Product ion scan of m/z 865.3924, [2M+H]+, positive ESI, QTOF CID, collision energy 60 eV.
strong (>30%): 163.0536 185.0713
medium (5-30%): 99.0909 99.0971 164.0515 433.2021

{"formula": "C20H28N6O3S", "precursor_ion": "C40H57N12O6S2+", "fragments": "185.0713 C11H9N2O+; 163.0536 C5H11N2O2S+; 99.0909 C5H11N2+", "smiles": "Cc1cnn(-c2ccc(C(=O)N3CCN(S(=O)(=O)N4CCN(C)CC4)CC3)cc2)c1", "name": "1-methyl-4-({4-[4-(4-methyl-1H-pyrazol-1-yl)benzoyl]piperazin-1-yl}sulfonyl)piperazine"}
